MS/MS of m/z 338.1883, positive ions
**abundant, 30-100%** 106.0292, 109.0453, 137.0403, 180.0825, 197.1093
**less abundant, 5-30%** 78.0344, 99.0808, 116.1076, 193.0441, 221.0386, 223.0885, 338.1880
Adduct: [M+H]+
Neutral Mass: 337.1802
Formula: C17H24FN3O3
Smiles: Cc1ccc(C(=O)NCCNC(=O)NC(C)C2CCCO2)cc1F
Instrument: Bruker timsTOF Pro 2
Collision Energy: stepped 20/40/60 eV
Ccs: 183.9
